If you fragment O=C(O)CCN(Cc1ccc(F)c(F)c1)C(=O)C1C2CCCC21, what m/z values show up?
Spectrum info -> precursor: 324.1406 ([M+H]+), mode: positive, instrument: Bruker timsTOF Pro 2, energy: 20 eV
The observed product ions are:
79.055 2
81.070 8
109.066 100
127.036 5
156.063 4
198.073 4
216.084 29
306.131 6
324.141 8
CCS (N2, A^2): 173.5
